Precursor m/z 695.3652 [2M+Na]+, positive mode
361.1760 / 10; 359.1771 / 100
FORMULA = C18H28N2O2S
INSTRUMENT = Bruker timsTOF Pro 2
COLLISION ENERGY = 20 eV
CCS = 260.1
